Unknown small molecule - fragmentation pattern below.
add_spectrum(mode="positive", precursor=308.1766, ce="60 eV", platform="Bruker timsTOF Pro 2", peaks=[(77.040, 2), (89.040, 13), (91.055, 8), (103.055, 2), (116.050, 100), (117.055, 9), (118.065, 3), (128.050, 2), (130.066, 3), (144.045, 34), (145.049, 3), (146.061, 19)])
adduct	[M+H]+
neutral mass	307.1685
precursor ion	C19H22N3O+
diagnostic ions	91.055 = benzyl/tropylium; 77.040 = phenyl
formula	C19H21N3O
smiles	Cc1ccc(NC(=O)c2ccc3[nH]ccc3c2)c(CN(C)C)c1
